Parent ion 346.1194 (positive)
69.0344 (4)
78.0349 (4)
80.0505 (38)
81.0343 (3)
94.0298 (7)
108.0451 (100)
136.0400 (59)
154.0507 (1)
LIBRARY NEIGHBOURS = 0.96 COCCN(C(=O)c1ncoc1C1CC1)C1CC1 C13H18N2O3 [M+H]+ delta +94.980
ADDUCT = [M+H]+
FORMULA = C20H15N3O3
SMILES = N#Cc1ccc(Oc2cccc(NC(=O)c3ncoc3C3CC3)c2)cc1
INSTRUMENT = Bruker timsTOF Pro 2
COLLISION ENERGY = 40 eV
CCS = 192.5
